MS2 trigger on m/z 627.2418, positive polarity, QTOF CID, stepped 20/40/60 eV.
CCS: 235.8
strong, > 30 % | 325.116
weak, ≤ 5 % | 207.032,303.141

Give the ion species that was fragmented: [2M+Na]+. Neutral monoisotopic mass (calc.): 302.1267. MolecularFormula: C16H18N2O4. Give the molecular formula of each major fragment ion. 325.116 C16H18N2NaO4+.
